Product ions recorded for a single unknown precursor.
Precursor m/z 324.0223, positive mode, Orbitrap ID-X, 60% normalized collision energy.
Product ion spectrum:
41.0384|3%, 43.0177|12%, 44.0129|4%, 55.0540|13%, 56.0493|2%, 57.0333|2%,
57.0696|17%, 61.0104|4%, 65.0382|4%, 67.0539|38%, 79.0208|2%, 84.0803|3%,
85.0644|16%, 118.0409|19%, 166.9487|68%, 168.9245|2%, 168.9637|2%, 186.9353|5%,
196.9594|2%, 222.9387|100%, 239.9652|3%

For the [M+H]+ case the neutral comes to 324.0223 - 1.0073 = 323.0150 Da.
The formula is C14H14BrNO3 (-2.1 ppm, RDBE 8).
The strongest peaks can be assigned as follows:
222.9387 C9H4BrO2+, loss of C5H11NO
166.9487 C7H4Br+, loss of C7H11NO3
118.0409 C8H6O+, loss of C6H9BrNO2
85.0644 C5H9O+, loss of C9H6BrNO2
67.0539 C5H7+, loss of C9H8BrNO3
57.0696 C4H9+, loss of C10H6BrNO3; butyl cation
55.0540 C4H7+, loss of C10H8BrNO3
44.0129 CH2NO+, loss of C13H13BrO2
43.0177 C2H3O+, loss of C12H12BrNO2
Fragment-to-structure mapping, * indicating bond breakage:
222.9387 *C(=O)c1cc2cc(Br)ccc2o1
118.0409 *c1ccc2oc(*)cc2c1
85.0644 *CC1CCCO1
Best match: O=C(NCC1CCCO1)c1cc2cc(Br)ccc2o1 [C14H14BrNO3]
